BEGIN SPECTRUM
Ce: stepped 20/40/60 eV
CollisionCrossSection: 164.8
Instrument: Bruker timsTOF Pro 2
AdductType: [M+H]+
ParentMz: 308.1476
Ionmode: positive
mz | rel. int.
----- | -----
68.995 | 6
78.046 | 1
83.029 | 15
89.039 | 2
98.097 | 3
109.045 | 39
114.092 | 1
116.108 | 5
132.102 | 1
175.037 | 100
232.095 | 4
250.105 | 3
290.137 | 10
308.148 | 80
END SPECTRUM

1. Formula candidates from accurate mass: C9H18FN7O4 (-0.3 ppm), C14H20F3NO3 (+2.6 ppm), C9H21ClF3N5O (+5.4 ppm), C11H21N3O7 (+7.7 ppm), C17H25NS2 (-8.2 ppm); 27 CHNOPSFCl formulas within 10 ppm
2. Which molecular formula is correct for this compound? C14H20F3NO3
3. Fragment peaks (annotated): 290.137 C14H19F3NO2+; 250.105 C11H15F3NO2+; 232.095 C11H13F3NO+; 175.037 C8H6F3O+; 116.108 C6H14NO+; 98.097 C6H12N+; 68.995 CF3+
4. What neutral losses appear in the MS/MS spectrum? H2O (water) to 290.137
5. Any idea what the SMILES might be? CC(O)CN(Cc1cccc(OC(F)(F)F)c1)C(C)CO
